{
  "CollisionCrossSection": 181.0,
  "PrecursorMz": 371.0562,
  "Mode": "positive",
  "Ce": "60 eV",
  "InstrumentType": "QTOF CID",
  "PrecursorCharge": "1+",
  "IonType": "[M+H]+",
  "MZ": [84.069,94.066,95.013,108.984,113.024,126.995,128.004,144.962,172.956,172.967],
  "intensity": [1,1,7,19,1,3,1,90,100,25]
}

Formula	C16H16Cl2N2O4
Smiles	O=C(c1cccc(Cl)c1Cl)N1CCN(C(=O)C2(C(=O)O)CC2)CC1
